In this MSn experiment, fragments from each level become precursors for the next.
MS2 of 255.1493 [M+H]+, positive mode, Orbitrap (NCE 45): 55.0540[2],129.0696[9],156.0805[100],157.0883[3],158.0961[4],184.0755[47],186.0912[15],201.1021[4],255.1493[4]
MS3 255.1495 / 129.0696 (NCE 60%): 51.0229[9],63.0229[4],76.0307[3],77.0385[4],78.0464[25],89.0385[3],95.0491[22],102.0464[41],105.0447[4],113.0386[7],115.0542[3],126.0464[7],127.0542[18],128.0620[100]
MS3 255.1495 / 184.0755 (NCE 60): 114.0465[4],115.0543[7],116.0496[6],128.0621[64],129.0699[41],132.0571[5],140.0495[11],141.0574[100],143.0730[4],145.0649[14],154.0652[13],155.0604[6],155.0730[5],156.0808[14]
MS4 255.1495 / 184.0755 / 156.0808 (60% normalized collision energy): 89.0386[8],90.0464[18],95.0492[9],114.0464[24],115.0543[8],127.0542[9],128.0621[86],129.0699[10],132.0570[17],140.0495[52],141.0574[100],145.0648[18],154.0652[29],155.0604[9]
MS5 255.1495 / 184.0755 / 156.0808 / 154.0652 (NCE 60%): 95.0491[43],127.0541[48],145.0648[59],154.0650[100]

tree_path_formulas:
C16H19N2O+, minus C4H9N gives C12H10NO+, minus CO gives C11H10N+, minus H2 gives C11H8N+
Neutral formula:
C16H18N2O
Inferred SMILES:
Cc1ccc2nc(C)c(C(=O)NCC3CC3)cc2c1
